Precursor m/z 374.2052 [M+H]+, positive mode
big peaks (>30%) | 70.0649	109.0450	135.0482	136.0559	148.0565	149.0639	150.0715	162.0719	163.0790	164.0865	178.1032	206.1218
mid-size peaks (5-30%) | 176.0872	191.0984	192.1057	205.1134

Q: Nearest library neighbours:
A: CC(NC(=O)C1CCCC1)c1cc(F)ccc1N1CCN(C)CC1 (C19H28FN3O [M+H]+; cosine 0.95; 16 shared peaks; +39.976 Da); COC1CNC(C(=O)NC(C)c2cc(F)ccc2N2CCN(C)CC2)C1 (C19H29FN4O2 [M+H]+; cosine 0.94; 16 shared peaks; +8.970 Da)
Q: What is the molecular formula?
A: C21H25F2N3O
Q: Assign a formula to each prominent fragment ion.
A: 163.0790 C10H10FN+; 162.0719 C10H9FN+; 150.0715 C9H9FN+
Q: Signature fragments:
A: 109.0450 = fluorobenzyl
Q: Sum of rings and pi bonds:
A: 10
Q: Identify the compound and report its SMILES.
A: CC(NC(=O)Cc1ccc(F)cc1)c1cc(F)ccc1N1CCN(C)CC1
Q: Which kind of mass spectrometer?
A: Bruker timsTOF Pro 2
Q: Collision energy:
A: 60 eV
Q: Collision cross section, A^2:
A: 184.6
